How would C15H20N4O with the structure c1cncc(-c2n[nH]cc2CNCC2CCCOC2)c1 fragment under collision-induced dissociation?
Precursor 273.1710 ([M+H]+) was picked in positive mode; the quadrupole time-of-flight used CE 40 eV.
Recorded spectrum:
pic 77.039 intensité 0.049; pic 81.071 intensité 0.055 "C6H9+"; pic 103.055 intensité 0.175; pic 104.051 intensité 0.037; pic 116.108 intensité 0.132 "C6H14NO+"; pic 117.045 intensité 0.062 "C7H5N2+"; pic 117.057 intensité 0.071; pic 118.053 intensité 0.317 "C7H6N2+"
pic 128.050 intensité 0.045; pic 130.066 intensité 0.692; pic 131.061 intensité 0.489 "C8H7N2+"; pic 132.082 intensité 0.027; pic 141.045 intensité 0.115 "C9H5N2+"; pic 157.064 intensité 0.059; pic 158.072 intensité 1.000 "C9H8N3+"; pic 160.087 intensité 0.084 "C9H10N3+"
